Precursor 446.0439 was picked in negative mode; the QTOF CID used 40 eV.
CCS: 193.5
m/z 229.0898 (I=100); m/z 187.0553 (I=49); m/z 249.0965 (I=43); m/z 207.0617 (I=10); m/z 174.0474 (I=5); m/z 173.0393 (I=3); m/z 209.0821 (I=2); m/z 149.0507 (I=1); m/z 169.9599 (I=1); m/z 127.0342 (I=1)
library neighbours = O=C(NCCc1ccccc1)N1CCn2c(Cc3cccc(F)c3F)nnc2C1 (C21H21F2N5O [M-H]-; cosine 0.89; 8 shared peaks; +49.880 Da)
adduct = [M-H]-
formula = C19H16BrF2N5O
precursor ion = C19H15BrF2N5O-
groups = urea; benzene ring; aryl fluoride; aryl bromide
smiles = C1CN(C(=O)Nc2ccc(Br)cc2)Cc2nnc(Cc3cccc(F)c3F)n21
